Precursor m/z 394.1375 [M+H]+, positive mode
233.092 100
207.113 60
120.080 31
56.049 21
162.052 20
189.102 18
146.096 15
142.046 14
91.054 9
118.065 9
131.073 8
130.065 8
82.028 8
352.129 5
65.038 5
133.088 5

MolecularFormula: C19H18F3N3O3. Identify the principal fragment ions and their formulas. 233.092 C12H13N2O3+, 207.113 C11H15N2O2+, 120.080 C8H10N+. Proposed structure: Cc1ccc(N2CC(CNC(=O)Nc3ccccc3C(F)(F)F)OC2=O)cc1. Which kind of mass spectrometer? Orbitrap ID-X, MSn scans merged into one pseudo-MS2. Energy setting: stepped or merged NCE 20/30/40/60.
